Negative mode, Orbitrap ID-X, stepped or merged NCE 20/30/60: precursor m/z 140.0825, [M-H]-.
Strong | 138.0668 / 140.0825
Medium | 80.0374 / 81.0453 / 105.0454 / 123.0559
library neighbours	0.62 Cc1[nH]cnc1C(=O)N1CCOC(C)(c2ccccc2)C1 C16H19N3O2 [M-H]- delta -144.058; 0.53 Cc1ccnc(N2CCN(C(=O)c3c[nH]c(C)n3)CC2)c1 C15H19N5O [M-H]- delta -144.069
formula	C6H11N3O
rdbe	3
class	Amines
smiles	NC(CO)Cc1cnc[nH]1
name	L-histidinol
main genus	Phaseolus
